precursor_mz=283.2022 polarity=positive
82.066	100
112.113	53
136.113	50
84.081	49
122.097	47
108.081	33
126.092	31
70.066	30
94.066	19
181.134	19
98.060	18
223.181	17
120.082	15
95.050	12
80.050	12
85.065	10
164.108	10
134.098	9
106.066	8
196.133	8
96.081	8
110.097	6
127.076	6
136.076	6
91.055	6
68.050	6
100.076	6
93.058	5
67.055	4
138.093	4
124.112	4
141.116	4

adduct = [M+H]+
candidate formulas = C15H26N2O3 (+2.1 ppm), C13H28F2N2S (+2.8 ppm), C10H27ClN6O (+5.1 ppm), C9H27N6O2P (+5.7 ppm); 10 CHNOPSFCl formulas within 10 ppm
formula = C15H26N2O3
groups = ester; lactam; methoxy; tertiary amine; pyrrolidine
smiles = COC(=O)C1(C)CCCN1C1CCCN(C(C)C)C1=O
instrument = Bruker timsTOF Pro 2
collision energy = 60 eV
ccs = 165.1
